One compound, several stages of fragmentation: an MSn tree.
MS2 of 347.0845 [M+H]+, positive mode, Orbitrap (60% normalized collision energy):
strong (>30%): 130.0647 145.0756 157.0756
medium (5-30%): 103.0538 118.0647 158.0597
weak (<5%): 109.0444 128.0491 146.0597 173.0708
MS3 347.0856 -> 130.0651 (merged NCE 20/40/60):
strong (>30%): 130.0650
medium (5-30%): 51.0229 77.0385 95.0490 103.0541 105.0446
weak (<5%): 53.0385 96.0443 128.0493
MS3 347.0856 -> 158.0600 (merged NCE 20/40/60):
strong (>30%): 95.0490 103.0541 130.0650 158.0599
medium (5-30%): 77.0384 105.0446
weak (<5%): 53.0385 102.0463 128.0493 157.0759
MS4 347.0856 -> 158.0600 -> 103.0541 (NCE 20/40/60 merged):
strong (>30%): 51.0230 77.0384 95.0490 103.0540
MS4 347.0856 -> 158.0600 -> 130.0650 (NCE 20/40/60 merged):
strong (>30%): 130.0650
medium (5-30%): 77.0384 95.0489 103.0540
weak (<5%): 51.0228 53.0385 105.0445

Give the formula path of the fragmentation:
C17H16FN2O3S+ -(C8H8FNO3S)-> C9H8N+
C17H16FN2O3S+ -(C7H8FNO2S)-> C10H8NO+ -(C2HNO)-> C8H7+
C17H16FN2O3S+ -(C7H8FNO2S)-> C10H8NO+ -(CO)-> C9H8N+
FORMULA	C17H15FN2O3S
SMILES	Cc1cc(F)ccc1S(=O)(=O)NCc1cccnc1-c1ccco1
